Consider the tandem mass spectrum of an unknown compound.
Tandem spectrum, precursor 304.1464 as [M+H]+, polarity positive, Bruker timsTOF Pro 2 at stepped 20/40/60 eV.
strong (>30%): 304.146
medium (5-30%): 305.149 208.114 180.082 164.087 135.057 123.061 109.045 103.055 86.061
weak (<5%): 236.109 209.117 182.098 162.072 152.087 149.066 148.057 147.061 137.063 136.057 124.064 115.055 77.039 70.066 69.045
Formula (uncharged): C16H18FN3O2
Translate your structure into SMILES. CC(C(=O)N1CCOC(c2ccc(F)cc2)C1)n1ccnc1
